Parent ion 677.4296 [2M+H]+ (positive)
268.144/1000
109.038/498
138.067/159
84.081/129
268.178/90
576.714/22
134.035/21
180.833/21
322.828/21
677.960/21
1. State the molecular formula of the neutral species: C20H26N4O
2. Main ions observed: 268.144 C16H18N3O+; 138.067 C6H8N3O+; 109.038 C5H5N2O+; 84.081 C5H10N+
3. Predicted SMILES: Cc1[nH]ncc1C(=O)N1CCC(c2ccccc2)(N2CCCC2)CC1
4. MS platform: Bruker timsTOF Pro 2
5. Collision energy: 60 eV
6. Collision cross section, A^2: 261.8
